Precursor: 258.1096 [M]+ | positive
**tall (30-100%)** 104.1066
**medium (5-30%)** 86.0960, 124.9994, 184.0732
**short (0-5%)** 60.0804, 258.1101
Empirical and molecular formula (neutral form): C8H21NO6P+. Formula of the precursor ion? C8H21NO6P+. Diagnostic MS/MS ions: 184.0732 = phosphocholine head group, 104.1066 = choline, 60.0804 = protonated trimethylamine. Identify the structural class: Glycerophospholipids / Glycerophosphocholines. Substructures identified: alcohol; quaternary ammonium; phosphate. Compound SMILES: C[N+](C)(C)CCOP(=O)(O)OCC(O)CO. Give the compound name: Choline Alfoscerate. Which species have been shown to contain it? Homo sapiens, Caenorhabditis elegans. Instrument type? Orbitrap ID-X. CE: 30% (normalized).
